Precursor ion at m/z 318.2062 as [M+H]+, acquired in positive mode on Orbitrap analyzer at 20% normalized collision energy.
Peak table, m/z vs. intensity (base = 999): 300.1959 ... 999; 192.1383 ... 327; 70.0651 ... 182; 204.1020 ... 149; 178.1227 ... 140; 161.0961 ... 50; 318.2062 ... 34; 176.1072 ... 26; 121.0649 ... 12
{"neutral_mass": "317.1991", "precursor_ion": "C19H28NO3+", "neutral_losses": "H2O (water) to 300.1959", "formula": "C19H27NO3", "smiles": "COc1ccccc1C1CCCN1C(=O)CC1(O)CCCCC1"}
